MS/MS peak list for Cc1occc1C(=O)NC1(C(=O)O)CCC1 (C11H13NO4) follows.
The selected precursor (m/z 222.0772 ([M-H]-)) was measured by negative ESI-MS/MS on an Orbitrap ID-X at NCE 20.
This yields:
big peaks, 30-100% | 150.0554 [C8H8NO2-], 222.0764 [C11H12NO4-]
mid-size peaks, 5-30% | 178.0867 [C10H12NO2-], 194.0451 [C9H8NO4-]
small peaks, 0-5% | 81.0341 [C5H5O-], 108.0450 [C6H6NO-]
